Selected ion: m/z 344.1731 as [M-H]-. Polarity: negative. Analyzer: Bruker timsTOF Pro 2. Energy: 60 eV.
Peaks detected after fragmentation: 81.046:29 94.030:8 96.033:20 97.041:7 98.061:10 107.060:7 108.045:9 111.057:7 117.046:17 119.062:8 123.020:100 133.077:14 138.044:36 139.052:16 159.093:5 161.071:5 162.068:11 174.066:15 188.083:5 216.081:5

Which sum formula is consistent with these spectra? C17H23N5O3. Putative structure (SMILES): CCN1C(=O)CCC(C(=O)Nc2c(C)noc2C)C1c1ccnn1C.
